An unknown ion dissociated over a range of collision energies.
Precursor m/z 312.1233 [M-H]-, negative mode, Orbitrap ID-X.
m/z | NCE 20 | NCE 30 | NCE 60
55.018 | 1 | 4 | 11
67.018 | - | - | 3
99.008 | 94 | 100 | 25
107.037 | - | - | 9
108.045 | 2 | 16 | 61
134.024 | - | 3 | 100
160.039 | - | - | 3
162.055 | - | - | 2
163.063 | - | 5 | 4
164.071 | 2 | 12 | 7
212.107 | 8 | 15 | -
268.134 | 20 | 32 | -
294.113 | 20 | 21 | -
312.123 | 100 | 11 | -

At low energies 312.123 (C18H18NO4-) dominates the spectrum; 134.024 (C7H4NO2-) does so at high energies.
Fragments: 294.113 C18H16NO3-, 268.134 C17H18NO2-, 212.107 C14H14NO-, 164.071 C9H10NO2-, 134.024 C7H4NO2-, 108.045 C6H6NO-, 99.008 C4H3O3-, 55.018 C3H3O-
Formula: C18H19NO4
Smiles: c1ccccc1CCOc1cccc(NC(=O)CCC(=O)O)c1
